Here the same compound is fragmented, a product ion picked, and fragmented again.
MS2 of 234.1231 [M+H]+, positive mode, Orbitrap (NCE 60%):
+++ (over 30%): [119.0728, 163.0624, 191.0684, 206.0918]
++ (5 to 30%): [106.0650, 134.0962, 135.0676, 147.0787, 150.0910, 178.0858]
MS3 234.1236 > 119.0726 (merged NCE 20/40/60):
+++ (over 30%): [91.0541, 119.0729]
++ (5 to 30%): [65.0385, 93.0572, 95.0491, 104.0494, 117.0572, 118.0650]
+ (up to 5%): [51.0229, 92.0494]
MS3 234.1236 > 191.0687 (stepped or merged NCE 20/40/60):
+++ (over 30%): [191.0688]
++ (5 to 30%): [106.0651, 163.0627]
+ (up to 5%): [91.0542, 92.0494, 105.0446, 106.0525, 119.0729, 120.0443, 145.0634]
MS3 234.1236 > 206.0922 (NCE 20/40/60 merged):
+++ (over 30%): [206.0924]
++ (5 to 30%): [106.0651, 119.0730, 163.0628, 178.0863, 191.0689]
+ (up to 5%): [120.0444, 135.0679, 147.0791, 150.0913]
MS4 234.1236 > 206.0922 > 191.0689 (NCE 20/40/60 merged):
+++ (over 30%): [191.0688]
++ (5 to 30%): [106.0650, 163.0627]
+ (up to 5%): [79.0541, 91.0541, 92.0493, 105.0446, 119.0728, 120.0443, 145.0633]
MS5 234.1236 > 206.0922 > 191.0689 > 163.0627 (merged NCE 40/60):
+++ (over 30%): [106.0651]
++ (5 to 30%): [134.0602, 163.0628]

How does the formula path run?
C12H16N3O2+ -(C3H7)-> C9H9N3O2+
C12H16N3O2+ -(C2H4)-> C10H12N3O2+ -(CH3)-> C9H9N3O2+ -(N2)-> C9H9NO2+
1. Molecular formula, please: C12H15N3O2
2. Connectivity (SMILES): CCc1cc(C(=O)O)c2c(C)nn(CC)c2n1
